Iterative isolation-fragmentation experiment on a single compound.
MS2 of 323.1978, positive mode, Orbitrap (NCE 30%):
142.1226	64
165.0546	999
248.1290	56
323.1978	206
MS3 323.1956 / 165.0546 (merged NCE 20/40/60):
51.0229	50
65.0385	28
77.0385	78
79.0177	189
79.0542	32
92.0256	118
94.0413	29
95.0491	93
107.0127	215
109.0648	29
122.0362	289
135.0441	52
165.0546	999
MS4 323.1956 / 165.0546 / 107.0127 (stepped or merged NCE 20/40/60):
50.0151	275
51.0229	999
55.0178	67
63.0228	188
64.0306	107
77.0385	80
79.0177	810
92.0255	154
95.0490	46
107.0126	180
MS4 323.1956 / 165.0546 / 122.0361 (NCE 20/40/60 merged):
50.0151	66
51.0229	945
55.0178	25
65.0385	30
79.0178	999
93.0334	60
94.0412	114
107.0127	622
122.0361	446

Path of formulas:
C17H27N2O4+, minus C8H18N2O gives C9H9O3+, minus C3H6O gives C6H3O2+
C17H27N2O4+, minus C8H18N2O gives C9H9O3+, minus C2H3O gives C7H6O2+
{"adduct": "[M+H]+", "formula": "C17H26N2O4", "smiles": "COCCN1CCC(NC(=O)c2ccc(OC)cc2OC)CC1"}
